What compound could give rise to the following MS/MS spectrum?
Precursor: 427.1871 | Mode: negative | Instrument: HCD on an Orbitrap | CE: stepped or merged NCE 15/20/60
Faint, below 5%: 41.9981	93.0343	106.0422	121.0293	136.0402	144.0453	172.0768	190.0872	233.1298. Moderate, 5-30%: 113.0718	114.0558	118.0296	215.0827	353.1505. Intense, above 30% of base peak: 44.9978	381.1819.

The [M+HCOO]- assignment implies a neutral mass of 427.1871 - 44.9982 = 382.1889 Da.
Elemental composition C22H26N2O4 (-0.9 ppm, RDBE 11), picked from 34 formulas within 5 ppm.
Reading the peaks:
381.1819 C22H25N2O4-, loss of formic acid from the adduct (CH2O2)
353.1505 C20H21N2O4-, loss of C3H6O2 (methyl acetate or propionic acid)
215.0827 C12H11N2O2-, loss of C11H16O4
144.0453 C9H6NO-, loss of C14H21NO5
136.0402 C7H6NO2-, loss of C16H21NO4
118.0296 C7H4NO-, loss of C16H23NO5
113.0718 C5H9N2O-, loss of C18H18O5
Rough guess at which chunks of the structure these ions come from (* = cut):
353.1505 *Oc1ccccc1C(=O)N1CCCC1C(=O)NCCc1ccc(O)cc1
215.0827 *NC(=O)C1CCCN1C(=O)c1ccccc1*
144.0453 *C(=O)NCCc1ccc(*)cc1
113.0718 *NC(=O)C1CCCN1*
Correct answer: CCOc1ccccc1C(=O)N1CCCC1C(=O)NCCc1ccc(O)cc1 with formula C22H26N2O4
